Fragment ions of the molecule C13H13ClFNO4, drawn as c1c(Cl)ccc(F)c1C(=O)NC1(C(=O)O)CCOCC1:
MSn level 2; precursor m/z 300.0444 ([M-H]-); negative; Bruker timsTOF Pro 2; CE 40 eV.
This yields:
mz,intensity
111.0005,5
128.9911,73
151.9896,4
153.0110,17
156.0439,4
164.9983,4
170.0621,2
178.0068,100
190.0065,24
191.0142,42
206.0380,25
222.0326,3
236.0484,6
CCS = 167.1
